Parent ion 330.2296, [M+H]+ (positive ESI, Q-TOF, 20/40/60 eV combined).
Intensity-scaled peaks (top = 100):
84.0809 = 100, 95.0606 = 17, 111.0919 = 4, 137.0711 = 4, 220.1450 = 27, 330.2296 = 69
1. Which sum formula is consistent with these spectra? C18H27N5O
2. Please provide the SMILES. CC(C)c1nccn1C1CCCN(C(=O)CCc2cnn(C)c2)C1
